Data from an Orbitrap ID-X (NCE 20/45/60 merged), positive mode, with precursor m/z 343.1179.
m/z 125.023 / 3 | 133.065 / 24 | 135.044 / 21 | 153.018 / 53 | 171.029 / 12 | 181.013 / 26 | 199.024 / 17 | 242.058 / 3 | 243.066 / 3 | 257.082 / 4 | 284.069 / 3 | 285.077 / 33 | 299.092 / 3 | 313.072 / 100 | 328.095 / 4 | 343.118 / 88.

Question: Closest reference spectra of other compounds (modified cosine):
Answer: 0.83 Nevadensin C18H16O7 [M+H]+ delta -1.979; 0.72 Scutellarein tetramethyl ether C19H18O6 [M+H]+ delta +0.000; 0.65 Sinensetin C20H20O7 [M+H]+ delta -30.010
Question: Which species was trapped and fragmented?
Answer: [M+H]+
Question: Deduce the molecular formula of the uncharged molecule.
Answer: C19H18O6
Question: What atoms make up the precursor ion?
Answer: C19H19O6+
Question: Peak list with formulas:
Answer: 313.072 C17H13O6+, 285.077 C16H13O5+, 153.018 C7H5O4+
Question: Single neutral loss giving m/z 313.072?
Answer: C2H6
Question: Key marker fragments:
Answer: 153.018 = flavonoid A-ring RDA ion (1,3A+)
Question: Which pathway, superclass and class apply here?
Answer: Shikimates and Phenylpropanoids; Flavonoids
Question: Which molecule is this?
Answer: 6-Demethoxytangeretin
Question: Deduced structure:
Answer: COc1ccc(-c2cc(=O)c3c(OC)cc(OC)c(OC)c3o2)cc1
Question: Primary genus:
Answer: Citrus
